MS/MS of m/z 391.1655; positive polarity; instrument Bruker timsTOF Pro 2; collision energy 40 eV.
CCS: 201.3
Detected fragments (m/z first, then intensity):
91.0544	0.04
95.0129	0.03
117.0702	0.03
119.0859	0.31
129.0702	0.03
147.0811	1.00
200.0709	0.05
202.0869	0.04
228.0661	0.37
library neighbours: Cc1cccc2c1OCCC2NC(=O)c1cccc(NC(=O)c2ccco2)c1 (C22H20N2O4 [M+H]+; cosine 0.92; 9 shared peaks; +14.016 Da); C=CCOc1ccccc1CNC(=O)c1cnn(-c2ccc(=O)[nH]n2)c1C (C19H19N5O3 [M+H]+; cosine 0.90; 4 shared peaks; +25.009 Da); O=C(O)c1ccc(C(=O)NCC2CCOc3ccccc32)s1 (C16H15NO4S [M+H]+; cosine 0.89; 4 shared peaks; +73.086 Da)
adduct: [M+H]+
formula: C23H22N2O4
smiles: Cc1ccc(C(=O)NC2CCOc3c(C)cccc32)cc1NC(=O)c1ccco1
